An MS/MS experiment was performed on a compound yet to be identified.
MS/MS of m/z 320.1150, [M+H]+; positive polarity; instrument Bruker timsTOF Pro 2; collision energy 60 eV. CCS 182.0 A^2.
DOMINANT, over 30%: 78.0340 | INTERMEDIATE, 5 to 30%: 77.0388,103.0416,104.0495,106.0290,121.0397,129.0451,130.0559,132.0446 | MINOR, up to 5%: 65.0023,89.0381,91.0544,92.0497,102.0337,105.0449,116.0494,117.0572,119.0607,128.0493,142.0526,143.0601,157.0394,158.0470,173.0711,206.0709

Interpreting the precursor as [M+H]+ gives M = 320.1150 - 1.0073, i.e. 319.1077 Da.
formula_candidates=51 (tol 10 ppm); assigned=C17H13N5O2; error=+2.5 ppm; rdbe=14
My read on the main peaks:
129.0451 C8H5N2+, loss of C9H9N3O2
105.0449 C6H5N2+, loss of C11H9N3O2
78.0340 C5H4N+, loss of C12H10N4O2
Candidate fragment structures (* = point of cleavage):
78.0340 *c1ccccn1
Hit: 2-(5-{6-cyclopropyl-3-methyl-[1,2]oxazolo[5,4-b]pyridin-4-yl}-1,2,4-oxadiazol-3-yl)pyridine, C17H13N5O2, Cc1noc2nc(C3CC3)cc(-c3nc(-c4ccccn4)no3)c12
